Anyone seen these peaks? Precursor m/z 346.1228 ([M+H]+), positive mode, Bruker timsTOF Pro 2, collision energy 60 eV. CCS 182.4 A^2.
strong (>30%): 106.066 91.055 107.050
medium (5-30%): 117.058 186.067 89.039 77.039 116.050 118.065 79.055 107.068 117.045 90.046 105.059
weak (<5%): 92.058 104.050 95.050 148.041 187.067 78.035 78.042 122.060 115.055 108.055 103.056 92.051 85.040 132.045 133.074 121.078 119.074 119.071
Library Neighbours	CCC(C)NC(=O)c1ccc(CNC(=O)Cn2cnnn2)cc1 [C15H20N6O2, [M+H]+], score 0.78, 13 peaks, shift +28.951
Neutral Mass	345.1147
Formula	C17H19N3O3S
Precursor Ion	C17H20N3O3S+
Smiles	NS(=O)(=O)c1ccc(CNC(=O)N2CCC2c2ccccc2)cc1
